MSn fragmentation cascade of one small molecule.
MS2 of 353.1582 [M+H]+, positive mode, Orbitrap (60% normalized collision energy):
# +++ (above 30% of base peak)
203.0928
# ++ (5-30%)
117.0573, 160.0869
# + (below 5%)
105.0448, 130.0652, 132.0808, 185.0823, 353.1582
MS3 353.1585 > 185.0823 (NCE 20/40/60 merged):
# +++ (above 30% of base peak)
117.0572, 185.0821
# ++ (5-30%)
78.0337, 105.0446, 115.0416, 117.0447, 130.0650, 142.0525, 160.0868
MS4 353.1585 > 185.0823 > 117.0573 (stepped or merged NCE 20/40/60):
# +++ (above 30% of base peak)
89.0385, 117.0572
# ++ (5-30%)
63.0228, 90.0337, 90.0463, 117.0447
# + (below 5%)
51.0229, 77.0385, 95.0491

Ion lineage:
C17H20F3N4O+ -(C7H11F3O)-> C10H9N4+
Q: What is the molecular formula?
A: C17H19F3N4O
Q: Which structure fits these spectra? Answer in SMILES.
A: c1ccc(-c2cc(C(=O)NC3(C(F)(F)F)CCCCC3)n(C)n2)cn1
